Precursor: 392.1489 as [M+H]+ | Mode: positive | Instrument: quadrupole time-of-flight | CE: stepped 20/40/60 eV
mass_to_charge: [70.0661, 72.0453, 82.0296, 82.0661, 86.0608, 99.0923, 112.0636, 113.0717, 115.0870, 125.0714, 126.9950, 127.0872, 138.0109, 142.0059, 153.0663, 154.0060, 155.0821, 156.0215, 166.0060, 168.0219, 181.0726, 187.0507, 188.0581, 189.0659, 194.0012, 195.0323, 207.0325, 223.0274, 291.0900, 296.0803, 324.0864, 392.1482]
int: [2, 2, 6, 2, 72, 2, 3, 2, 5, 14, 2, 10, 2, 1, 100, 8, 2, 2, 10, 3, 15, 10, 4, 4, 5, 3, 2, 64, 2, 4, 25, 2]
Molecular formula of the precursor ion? C18H23ClN5O3+. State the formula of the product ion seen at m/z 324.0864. C13H15ClN5O3+. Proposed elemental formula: C18H22ClN5O3. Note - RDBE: 10. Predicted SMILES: O=C(Cn1cc(C(=O)Nc2cc(Cl)ccc2OCC2CCC2)nn1)N(C)C.
